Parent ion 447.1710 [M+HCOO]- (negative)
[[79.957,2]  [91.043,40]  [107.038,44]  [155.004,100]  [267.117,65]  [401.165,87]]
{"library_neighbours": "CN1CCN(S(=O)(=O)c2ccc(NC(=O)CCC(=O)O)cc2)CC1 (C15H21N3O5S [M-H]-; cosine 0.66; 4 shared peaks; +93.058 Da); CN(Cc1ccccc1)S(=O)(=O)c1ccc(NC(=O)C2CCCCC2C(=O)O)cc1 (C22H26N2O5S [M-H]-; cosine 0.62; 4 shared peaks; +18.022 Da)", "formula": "C20H26N4O3S", "fragments": "401.165 C20H25N4O3S-; 267.117 C13H19N2O2S-; 91.043 C6H5N-", "groups": "sulfonamide; urea; benzene ring; pyridine; piperidine", "smiles": "CC1CC(C)CN(S(=O)(=O)c2ccc(NC(=O)NCc3cccnc3)cc2)C1", "instrument": "Orbitrap ID-X, MSn scans merged into one pseudo-MS2", "collision_energy": "merged NCE 15/20/40/60"}
